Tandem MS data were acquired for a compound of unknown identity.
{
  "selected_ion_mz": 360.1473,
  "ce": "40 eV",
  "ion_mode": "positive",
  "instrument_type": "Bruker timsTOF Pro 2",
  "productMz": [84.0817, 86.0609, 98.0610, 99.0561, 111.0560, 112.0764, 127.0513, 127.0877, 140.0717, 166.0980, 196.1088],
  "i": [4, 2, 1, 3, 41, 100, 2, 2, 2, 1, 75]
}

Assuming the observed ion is [M+H]+, M is 360.1473 - 1.0073 = 359.1400 Da.
67 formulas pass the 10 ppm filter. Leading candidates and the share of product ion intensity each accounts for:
C19H22ClN3O2 -0.1 ppm, 100%
C18H22N3O3P +0.4 ppm, 100%
C14H19F2N5O4 -1.4 ppm, 100%
C17H18FN5O3 +1.8 ppm, 100%
C20H17N5O2 +5.0 ppm, 100%
Fragment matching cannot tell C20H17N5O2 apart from C17H18FN5O3; the correct formula is C17H18FN5O3 (+1.8 ppm, RDBE 11).
Candidate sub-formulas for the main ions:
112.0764 C6H10NO+, loss of C11H9FN4O2
99.0561 C4H7N2O+, loss of C13H12FN3O2
84.0817 C5H10N+, loss of C12H9FN4O3
Cleaved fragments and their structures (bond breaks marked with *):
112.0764 *CN1CC(*)OC(C)C1
99.0561 *C(*)c1nnc(C)o1
Solution: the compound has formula C17H18FN5O3 and SMILES c1(-c2ccc(F)cc2)noc(CN2CC(C)OC(c3nnc(C)o3)C2)n1.
